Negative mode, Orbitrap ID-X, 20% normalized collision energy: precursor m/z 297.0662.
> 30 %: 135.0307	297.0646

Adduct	[M-H]-
Formula	C11H14N4O4S
Fragments	135.0307 C5H3N4O-
Class	5-deoxyribonucleosides / 5-deoxy-5-thionucleosides
Name	5'-Methylthioinosine
Smiles	CSCC1OC(n2cnc3c(=O)nc[nH]c32)C(O)C1O
